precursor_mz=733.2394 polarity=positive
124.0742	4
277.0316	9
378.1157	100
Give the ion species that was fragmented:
[2M+Na]+
Chemical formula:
C15H16F3N5O2
Equivalents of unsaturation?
9
Which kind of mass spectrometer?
Bruker timsTOF Pro 2
Energy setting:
stepped 20/40/60 eV
Collision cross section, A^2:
248.5
